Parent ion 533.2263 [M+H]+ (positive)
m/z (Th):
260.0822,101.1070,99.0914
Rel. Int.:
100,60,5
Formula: C29H27F3N6O
Fragments: 260.0822 C16H10N3O+, 101.1070 C5H13N2+, 99.0914 C5H11N2+
Smiles: Cc1ccc(C(=O)Nc2ccc(CN3CCN(C)CC3)c(C(F)(F)F)c2)cc1C#Cc1cnc2[nH]ncc2c1
Instrument: Orbitrap ID-X
Collision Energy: 30% (normalized)
